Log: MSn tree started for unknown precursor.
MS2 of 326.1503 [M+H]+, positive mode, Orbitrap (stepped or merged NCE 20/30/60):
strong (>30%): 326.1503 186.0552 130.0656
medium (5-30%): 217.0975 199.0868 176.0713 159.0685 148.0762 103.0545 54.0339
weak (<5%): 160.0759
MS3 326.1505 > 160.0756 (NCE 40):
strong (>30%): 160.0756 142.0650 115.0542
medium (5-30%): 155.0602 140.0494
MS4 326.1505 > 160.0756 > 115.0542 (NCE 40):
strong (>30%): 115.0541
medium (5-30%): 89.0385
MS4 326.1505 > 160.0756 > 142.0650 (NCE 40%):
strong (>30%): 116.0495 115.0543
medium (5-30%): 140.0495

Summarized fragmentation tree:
C18H20N3O3+ -(C8H10N2O2)-> C10H10NO+ -(CH3NO)-> C9H7+
C18H20N3O3+ -(C8H10N2O2)-> C10H10NO+ -(H2O)-> C10H8N+
formula: C18H19N3O3
smiles: n1occ(CN(C)C(=O)c2ccc3c(C)cc(=O)[nH]c3c2)c1CC
